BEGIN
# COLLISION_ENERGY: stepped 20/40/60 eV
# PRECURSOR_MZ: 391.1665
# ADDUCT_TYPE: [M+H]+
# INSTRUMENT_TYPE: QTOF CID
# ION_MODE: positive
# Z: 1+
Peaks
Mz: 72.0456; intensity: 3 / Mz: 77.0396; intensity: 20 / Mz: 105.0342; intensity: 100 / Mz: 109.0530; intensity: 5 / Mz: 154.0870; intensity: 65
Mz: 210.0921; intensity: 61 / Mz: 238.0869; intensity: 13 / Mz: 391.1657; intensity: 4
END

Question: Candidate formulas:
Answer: C11H25F2N6O5P (0.0 ppm), C23H22N2O4 (+3.2 ppm), C17H30ClF3O2S (-3.8 ppm), C15H27Cl2F3N4 (+7.0 ppm), C17H33Cl2FO2S (+7.7 ppm); 122 CHNOPSFCl formulas within 10 ppm
Question: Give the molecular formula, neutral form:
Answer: C23H22N2O4
Question: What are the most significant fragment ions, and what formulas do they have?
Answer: 238.0869 C15H12NO2+; 210.0921 C14H12NO+; 154.0870 C8H12NO2+; 105.0342 C7H5O+; 77.0396 C6H5+
Question: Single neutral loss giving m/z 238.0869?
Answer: C8H11NO2
Question: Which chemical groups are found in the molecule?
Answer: amide; benzene ring; morpholine; furan
Question: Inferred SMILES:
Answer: O=C(NC(C(=O)N1CCOC(c2ccco2)C1)c1ccccc1)c1ccccc1
